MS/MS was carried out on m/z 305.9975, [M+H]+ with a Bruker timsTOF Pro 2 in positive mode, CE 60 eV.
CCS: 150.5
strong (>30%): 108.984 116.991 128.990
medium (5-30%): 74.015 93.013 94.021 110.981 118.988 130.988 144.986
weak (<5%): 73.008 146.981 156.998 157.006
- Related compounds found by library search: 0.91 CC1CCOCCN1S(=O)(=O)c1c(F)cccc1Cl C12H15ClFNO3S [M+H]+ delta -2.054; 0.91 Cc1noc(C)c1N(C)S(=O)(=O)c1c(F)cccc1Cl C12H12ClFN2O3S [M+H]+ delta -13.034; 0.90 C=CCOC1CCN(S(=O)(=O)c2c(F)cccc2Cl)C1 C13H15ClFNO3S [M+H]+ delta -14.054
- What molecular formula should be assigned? C9H8ClF4NO2S
- DBE: 4
- Inferred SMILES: O=S(=O)(NCCC(F)(F)F)c1c(F)cccc1Cl
- Assigned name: 2-chloro-6-fluoro-N-(3,3,3-trifluoropropyl)benzene-1-sulfonamide
